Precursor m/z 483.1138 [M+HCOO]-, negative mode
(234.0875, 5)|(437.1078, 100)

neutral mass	438.1151
candidate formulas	C19H17F3N4O5 (+1.1 ppm), C17H28ClN2O5PS (+2.5 ppm), C12H29Cl2N6O3PS (+4.4 ppm), C10H22ClF6N6O2P (+4.9 ppm); 144 CHNOPSFCl formulas within 5 ppm
formula	C19H17F3N4O5
fragments	437.1078 C19H16F3N4O5-, 234.0875 C11H12N3O3-
smiles	N(C(=O)Cn1c(=O)c2c(OC)c(C)cnc2n(C)c1=O)c1ccc(OC(F)(F)F)cc1
instrument	Orbitrap ID-X
collision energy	NCE 15%
